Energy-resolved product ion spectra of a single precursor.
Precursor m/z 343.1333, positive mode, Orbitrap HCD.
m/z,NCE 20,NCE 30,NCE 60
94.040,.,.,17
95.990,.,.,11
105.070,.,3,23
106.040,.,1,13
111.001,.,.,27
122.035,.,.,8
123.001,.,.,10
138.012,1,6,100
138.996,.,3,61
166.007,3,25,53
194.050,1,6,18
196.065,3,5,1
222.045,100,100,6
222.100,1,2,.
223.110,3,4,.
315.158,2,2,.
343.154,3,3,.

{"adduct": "[M+H]+", "formula": "C16H18N6OS", "smiles": "CCn1nnc2c(SCC(=O)NCCc3ccccc3)ncnc21"}
